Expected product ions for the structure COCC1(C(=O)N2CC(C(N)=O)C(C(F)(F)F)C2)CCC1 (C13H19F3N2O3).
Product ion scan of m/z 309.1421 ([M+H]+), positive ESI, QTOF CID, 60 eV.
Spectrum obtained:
+++, >30%: m/z 67.0544 [C5H7+]
++, 5-30%: m/z 65.0393 95.0493 [C6H7O+] 99.0810 [C6H11O+] 138.0524 [C5H7F3N+] 166.0462
+, <5%: m/z 69.0706 [C5H9+] 71.0486 [C4H7O+] 97.0524 [C5H7NO+] 98.0408 109.0265 [C4H4F3+] 137.0220 [C5H4F3O+]
Collision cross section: 160.5
